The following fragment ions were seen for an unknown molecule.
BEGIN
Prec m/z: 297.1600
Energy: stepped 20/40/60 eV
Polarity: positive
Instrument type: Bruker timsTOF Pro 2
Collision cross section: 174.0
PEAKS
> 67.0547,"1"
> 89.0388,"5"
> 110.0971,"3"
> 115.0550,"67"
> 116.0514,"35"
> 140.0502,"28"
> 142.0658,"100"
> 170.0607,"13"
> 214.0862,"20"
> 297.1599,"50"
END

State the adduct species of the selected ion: [M+H]+
Candidate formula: C18H20N2O2
Top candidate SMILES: C1(C(=O)N2CCOC(C3CC3)C2)(c2ccc(C#N)cc2)CC1
